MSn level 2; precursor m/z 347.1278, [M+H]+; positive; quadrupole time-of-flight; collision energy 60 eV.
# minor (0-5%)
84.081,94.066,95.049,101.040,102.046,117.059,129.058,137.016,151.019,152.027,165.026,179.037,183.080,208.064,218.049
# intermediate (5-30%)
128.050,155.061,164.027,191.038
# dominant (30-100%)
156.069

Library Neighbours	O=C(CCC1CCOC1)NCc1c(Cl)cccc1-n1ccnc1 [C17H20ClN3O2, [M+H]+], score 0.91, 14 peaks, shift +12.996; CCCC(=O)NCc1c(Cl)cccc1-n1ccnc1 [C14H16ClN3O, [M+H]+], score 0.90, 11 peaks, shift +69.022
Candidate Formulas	C17H19ClN4O2 (+2.5 ppm), C10H21F3N6S2 (-4.6 ppm), C14H22F4O3S (-5.9 ppm), C19H22O4S (-9.7 ppm); 87 CHNOPSFCl formulas within 10 ppm
Formula	C17H19ClN4O2
Fragments	191.038 C10H8ClN2+, 164.027 C9H7ClN+, 156.069 C10H8N2+
Groups	amide; lactam; benzene ring; imidazole; aryl chloride
Smiles	O=C1CCCCC(C(=O)NCc2c(Cl)cccc2-n2ccnc2)N1
